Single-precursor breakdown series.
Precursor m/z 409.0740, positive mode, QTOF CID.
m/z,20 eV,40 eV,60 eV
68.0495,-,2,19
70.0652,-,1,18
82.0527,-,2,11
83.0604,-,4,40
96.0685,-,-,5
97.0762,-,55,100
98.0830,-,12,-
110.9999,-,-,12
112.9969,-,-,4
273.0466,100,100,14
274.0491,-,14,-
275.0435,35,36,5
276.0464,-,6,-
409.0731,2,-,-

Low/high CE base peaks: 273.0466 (C11H14ClN2O2S+) / 97.0762 (C5H9N2+).
1. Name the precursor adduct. [M+H]+
2. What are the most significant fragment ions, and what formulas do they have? 273.0466 C11H14ClN2O2S+; 110.9999 C6H4Cl+; 97.0762 C5H9N2+; 83.0604 C4H7N2+; 82.0527 C4H6N2+; 70.0652 C4H8N+; 68.0495 C4H6N+
3. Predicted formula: C17H17ClN4O4S
4. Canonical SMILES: O=S(=O)(c1ccccc1Cl)N1CCN(Cc2nc(-c3ccco3)no2)CC1
